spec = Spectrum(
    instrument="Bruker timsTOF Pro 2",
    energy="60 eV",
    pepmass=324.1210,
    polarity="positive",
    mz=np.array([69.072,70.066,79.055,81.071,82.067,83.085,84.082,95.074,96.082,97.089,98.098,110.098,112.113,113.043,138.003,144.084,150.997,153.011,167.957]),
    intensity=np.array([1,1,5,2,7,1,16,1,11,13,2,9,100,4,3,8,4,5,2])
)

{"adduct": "[M+H]+", "formula": "C15H21N3OS2", "smiles": "CCn1c(SCC2CCCN(C)C2)nc2ccsc2c1=O"}
